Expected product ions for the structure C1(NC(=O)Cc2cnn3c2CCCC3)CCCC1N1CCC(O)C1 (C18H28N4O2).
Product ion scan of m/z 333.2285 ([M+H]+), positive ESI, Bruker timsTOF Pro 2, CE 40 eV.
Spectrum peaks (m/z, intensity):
84.0816/170 = C5H10N+
135.0926/999 = C8H11N2+
154.1239/53 = C9H16NO+
162.1029/25 = C9H12N3+
163.0882/306 = C9H11N2O+
180.1142/498 = C9H14N3O+
246.1607/675 = C14H20N3O+
